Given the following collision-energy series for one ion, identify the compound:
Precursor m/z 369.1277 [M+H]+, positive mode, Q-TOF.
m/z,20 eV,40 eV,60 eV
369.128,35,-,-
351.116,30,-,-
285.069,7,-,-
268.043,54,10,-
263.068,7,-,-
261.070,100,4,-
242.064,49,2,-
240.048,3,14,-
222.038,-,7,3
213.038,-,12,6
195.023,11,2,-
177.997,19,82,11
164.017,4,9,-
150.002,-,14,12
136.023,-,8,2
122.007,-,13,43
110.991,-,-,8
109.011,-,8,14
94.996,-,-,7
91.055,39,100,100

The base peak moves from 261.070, C13H13N2O2S+, at the lowest energy to 91.055, C7H7+, at the highest.
1. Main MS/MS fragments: 351.116 C20H19N2O2S+; 261.070 C13H13N2O2S+; 177.997 C8H4NO2S+; 150.002 C7H4NOS+; 122.007 C6H4NS+; 91.055 C7H7+
2. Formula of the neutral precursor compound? C20H20N2O3S
3. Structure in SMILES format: O=C(NC1CCCC1OCc1ccccc1)c1ncoc1-c1cccs1
